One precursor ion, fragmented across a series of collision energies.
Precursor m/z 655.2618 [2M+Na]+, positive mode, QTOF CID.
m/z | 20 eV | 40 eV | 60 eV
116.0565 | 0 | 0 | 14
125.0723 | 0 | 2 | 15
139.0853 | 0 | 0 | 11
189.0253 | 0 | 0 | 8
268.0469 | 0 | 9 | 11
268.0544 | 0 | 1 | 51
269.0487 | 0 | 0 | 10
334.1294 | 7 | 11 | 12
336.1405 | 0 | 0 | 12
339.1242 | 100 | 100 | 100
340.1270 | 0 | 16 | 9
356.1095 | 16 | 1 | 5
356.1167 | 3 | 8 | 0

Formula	C16H20N4OS
Smiles	CC(C)(c1ccccc1)c1nnc(NC(=O)N2CCCC2)s1
